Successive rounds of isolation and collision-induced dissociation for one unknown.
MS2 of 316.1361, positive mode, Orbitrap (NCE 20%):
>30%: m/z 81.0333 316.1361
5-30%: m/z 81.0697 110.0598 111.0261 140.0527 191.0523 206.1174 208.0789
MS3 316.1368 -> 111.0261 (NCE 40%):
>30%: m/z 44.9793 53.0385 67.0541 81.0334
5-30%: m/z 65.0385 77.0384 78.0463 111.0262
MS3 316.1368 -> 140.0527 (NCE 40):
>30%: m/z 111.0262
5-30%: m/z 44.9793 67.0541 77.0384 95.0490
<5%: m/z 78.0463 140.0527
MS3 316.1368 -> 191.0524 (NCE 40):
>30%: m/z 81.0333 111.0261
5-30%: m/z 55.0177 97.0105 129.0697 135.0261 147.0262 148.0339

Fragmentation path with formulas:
C18H22NO2S+ -(C12H15NO2)-> C6H7S+
C18H22NO2S+ -(C11H12O2)-> C7H10NS+
C18H22NO2S+ -(C7H11NO)-> C11H11OS+
adduct	[M+H]+
formula	C18H21NO2S
smiles	O=C(C1CC=CCC1)N(CCc1cccs1)Cc1ccoc1
